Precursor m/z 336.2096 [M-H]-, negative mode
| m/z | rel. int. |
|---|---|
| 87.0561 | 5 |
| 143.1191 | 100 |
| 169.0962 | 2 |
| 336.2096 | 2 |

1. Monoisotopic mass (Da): 337.2166
2. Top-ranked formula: C18H28FN3O2
3. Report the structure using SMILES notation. CN(CC(=O)NC(C)(C)C)C(=O)NCC(C)(C)c1ccccc1F
4. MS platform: Bruker timsTOF Pro 2
5. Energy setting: stepped 20/40/60 eV
6. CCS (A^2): 183.4
